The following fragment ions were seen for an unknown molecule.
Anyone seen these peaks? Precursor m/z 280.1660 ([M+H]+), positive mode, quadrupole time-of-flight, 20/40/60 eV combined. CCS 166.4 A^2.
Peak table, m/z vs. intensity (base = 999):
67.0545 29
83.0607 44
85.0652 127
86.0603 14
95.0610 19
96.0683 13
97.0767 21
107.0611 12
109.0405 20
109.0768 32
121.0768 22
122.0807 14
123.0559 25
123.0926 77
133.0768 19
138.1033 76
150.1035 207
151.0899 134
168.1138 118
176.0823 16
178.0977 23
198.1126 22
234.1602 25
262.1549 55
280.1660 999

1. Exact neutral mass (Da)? 279.1583
2. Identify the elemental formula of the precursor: C14H22N3O3+
3. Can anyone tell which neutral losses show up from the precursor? H2O (water) to 262.1549
4. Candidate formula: C14H21N3O3
5. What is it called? N-[(2S,3S)-2-(1-methyl-1H-imidazol-2-yl)oxolan-3-yl]oxane-2-carboxamide
6. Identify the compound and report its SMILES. Cn1ccnc1C1OCCC1NC(=O)C1CCCCO1
